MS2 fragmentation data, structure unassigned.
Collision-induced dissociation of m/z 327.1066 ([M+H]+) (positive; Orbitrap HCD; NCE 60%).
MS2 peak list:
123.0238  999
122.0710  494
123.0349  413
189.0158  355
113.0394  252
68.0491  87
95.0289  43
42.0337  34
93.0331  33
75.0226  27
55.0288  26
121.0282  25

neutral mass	326.0991
precursor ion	C14H14F3N4O2+
fragments	189.0158 C8H4F3O2+; 123.0238 C7H4FO+; 122.0710 C6H8N3+; 93.0331 C6H5O+; 68.0491 C4H6N+; 42.0337 C2H4N+
formula	C14H13F3N4O2
rdbe	9
groups	amide; benzene ring; trifluoromethyl
smiles	O=C(NC1CCCn2ncnc21)c1ccccc1OC(F)(F)F
